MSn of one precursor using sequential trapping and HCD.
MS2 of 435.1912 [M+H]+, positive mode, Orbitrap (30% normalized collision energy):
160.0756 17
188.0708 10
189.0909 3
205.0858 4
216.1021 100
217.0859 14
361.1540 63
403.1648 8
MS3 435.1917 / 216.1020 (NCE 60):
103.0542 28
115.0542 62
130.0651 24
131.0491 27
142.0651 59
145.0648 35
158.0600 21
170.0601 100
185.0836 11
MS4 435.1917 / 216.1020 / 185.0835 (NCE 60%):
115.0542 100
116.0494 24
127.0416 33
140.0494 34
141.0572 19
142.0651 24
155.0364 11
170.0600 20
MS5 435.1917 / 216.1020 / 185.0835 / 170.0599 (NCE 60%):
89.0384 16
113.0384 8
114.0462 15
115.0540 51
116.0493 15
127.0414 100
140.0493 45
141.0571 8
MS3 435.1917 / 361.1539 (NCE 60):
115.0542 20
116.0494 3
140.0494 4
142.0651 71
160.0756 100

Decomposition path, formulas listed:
C25H27N2O5+, minus C12H13NO3 gives C13H14NO2+, minus CH3O gives C12H11NO+, minus CH3 gives C11H8NO+
C25H27N2O5+, minus C3H6O2 gives C22H21N2O3+
{"formula": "C25H26N2O5", "smiles": "COC(=O)CC1c2cc(OC)c(OC)cc2CCN1C(=O)c1cc(C)c2ccccc2n1"}
